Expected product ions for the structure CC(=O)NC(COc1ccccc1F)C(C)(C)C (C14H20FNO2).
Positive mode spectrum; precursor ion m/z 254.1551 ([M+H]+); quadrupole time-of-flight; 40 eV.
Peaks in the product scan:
mz | Intensity | label
--- | --- | ---
75.0240 | 0.08 | 
77.0399 | 0.21 | 
83.0867 | 0.36 | C6H11+
91.0552 | 0.15 | 
95.0303 | 0.56 | C6H4F+
97.0458 | 0.66 | C6H6F+
100.1132 | 0.54 | C6H14N+
109.0456 | 0.10 | C7H6F+
111.0619 | 0.11 | C7H8F+
125.0408 | 1.00 | C7H6FO+
139.0563 | 0.64 | C8H8FO+
142.1235 | 0.12 | C8H16NO+
CCS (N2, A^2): 159.3
